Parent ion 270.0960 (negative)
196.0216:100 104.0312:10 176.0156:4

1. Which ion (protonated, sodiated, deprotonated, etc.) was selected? [M-H]-
2. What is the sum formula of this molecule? C10H16F3NO4
3. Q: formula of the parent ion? C10H15F3NO4-
4. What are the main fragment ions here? 104.0312 C4H4F2N-
5. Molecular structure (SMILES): CC(C)(C)OC(=O)NC(CCC(F)(F)F)C(=O)O
6. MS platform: Orbitrap ID-X
7. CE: NCE 20
